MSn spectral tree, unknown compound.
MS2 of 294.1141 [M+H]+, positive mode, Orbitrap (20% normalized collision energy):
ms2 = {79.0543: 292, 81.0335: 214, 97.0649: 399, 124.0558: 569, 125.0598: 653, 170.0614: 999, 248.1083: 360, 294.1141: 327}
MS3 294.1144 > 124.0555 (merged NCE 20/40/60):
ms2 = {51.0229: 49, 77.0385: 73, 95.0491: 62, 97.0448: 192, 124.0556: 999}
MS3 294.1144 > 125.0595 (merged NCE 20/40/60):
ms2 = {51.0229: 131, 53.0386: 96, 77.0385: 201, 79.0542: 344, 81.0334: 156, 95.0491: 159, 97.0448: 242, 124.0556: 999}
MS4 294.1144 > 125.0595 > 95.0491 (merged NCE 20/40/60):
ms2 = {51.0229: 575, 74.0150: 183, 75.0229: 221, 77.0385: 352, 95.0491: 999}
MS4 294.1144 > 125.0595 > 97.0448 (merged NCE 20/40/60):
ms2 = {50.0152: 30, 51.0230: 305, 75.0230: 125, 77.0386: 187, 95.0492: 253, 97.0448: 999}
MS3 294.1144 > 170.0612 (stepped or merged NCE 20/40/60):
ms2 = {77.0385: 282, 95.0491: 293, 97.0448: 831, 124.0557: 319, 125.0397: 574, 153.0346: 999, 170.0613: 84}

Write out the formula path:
C15H17FNO4+ -(C8H10O4)-> C7H7FN+
C15H17FNO4+ -(C8H8FNO2)-> C7H9O2+ -(CH2O)-> C6H7O+
C15H17FNO4+ -(C7H8O2)-> C8H9FNO2+
1. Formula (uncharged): C15H16FNO4
2. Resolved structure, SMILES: O=C(O)C(NC(=O)C1CC2CCC1O2)c1ccccc1F
